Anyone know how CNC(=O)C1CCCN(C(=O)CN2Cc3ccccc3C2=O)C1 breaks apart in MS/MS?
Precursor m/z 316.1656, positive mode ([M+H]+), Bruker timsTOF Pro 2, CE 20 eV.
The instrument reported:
Intense (above 30% of base peak):
146.061, 174.056, 143.119
Moderate (5-30%):
316.167
